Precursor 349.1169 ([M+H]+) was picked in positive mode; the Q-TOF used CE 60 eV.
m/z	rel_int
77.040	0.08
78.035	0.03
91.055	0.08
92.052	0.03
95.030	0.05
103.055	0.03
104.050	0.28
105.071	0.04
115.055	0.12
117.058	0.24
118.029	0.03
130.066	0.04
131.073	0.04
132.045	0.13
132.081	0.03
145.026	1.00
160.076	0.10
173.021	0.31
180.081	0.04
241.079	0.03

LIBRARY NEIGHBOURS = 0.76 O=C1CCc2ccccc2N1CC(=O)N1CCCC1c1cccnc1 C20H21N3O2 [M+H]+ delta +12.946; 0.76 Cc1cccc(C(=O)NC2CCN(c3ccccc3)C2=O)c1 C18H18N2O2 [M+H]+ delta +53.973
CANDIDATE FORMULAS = C18H15F3N2O2 (+3.0 ppm), C13H16ClF3N6 (+5.5 ppm), C23H15F3 (-8.5 ppm), C15H24O5S2 (+8.9 ppm); 97 CHNOPSFCl formulas within 10 ppm
FORMULA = C18H15F3N2O2
SMILES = O=C(Nc1cccc(N2CCCC2=O)c1)c1ccccc1C(F)(F)F
